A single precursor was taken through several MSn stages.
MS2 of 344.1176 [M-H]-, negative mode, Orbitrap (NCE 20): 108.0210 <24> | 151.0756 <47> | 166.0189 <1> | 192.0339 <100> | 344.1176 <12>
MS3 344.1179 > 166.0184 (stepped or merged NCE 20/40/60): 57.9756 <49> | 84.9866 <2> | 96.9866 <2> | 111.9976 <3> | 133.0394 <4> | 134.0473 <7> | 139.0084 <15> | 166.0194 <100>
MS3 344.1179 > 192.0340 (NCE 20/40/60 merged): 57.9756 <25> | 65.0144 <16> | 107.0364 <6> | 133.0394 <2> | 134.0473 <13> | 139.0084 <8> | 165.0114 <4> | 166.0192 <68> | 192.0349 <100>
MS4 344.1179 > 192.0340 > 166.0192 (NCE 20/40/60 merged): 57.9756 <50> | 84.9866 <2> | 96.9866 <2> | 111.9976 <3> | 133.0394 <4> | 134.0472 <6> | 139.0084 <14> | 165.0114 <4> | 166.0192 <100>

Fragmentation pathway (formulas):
C16H18N5O2S- -(C11H14O2)-> C5H4N5S-
C16H18N5O2S- -(C9H12O2)-> C7H6N5S- -(C2H2)-> C5H4N5S-
Question: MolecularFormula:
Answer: C16H19N5O2S
Question: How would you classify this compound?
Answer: Purines and purine derivatives
Question: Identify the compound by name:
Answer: 8-{[2-(4-propoxyphenoxy)ethyl]sulfanyl}-9H-purin-6-amine
Question: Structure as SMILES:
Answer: CCCOc1ccc(OCCSc2nc3ncnc(N)c3[nH]2)cc1
